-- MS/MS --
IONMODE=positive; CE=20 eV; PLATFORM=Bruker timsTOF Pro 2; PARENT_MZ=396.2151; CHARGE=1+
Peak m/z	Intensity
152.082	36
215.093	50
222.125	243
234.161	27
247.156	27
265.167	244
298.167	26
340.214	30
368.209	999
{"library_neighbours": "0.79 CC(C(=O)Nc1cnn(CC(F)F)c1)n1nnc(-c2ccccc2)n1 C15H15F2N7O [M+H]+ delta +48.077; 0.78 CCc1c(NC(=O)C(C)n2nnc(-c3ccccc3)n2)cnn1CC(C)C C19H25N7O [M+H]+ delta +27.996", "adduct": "[M+H]+", "candidate_formulas": "C15H28F3N7S (-0.2 ppm), C13H30F4N5O2P (+1.3 ppm), C19H38ClNOS2 (-1.3 ppm), C20H25N7O2 (+2.2 ppm), C12H26F5N7O2 (+2.6 ppm); 59 CHNOPSFCl formulas within 10 ppm", "formula": "C20H25N7O2", "fragments": "222.125 C11H16N3O2+; 215.093 C11H11N4O+; 152.082 C7H10N3O+", "groups": "amide, benzene ring, piperidine", "smiles": "CC(C)c1nc(C2CCN(C(=O)C(C)n3nnc(-c4ccccc4)n3)CC2)no1"}
